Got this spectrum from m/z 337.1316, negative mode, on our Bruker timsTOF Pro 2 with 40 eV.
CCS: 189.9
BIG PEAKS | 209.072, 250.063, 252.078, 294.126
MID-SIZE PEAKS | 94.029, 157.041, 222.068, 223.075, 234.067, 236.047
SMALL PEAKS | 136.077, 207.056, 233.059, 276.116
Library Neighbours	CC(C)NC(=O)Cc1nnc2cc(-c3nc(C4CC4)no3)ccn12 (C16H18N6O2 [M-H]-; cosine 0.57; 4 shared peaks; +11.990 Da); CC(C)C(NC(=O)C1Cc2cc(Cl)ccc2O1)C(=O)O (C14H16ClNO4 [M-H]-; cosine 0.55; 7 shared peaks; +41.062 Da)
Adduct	[M-H]-
Neutral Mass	338.1379
Candidate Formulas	C18H18N4O3 (+2.9 ppm), C9H21F3N4O6 (-7.2 ppm), C15H28ClO4P (-7.4 ppm); 52 CHNOPSFCl formulas within 10 ppm
Formula	C18H18N4O3
Precursor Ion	C18H17N4O3-
Fragments	250.063 C14H8N3O2-, 209.072 C13H9N2O-, 157.041 C9H5N2O-, 94.029 C5H4NO-
Groups	amide, benzene ring, pyridine
Smiles	Cc1cc(-c2nnco2)ccc1NC(=O)c1ccc(OC(C)C)nc1
Name	N-[2-methyl-4-(1,3,4-oxadiazol-2-yl)phenyl]-6-(propan-2-yloxy)pyridine-3-carboxamide
